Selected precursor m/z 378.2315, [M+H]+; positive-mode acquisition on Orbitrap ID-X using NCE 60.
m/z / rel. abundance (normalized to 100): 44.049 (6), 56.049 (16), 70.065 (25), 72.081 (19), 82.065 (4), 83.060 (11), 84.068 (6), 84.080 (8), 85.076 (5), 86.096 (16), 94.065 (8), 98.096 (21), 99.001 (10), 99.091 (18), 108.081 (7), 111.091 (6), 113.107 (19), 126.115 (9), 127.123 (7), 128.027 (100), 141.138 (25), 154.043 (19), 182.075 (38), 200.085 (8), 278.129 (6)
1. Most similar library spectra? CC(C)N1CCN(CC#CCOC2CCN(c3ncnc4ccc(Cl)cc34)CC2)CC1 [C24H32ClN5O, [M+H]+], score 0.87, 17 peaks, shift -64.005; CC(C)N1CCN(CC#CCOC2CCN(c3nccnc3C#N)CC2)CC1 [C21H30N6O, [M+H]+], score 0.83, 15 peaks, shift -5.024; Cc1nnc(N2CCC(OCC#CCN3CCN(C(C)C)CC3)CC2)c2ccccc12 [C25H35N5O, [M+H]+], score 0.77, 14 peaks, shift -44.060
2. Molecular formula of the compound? C19H31N5OS
3. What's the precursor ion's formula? C19H32N5OS+
4. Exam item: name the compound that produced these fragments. 1-(4-{[1-(5-methyl-1,3,4-thiadiazol-2-yl)piperidin-4-yl]oxy}but-2-yn-1-yl)-4-(propan-2-yl)piperazine
5. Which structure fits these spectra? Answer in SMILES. Cc1nnc(N2CCC(OCC#CCN3CCN(C(C)C)CC3)CC2)s1
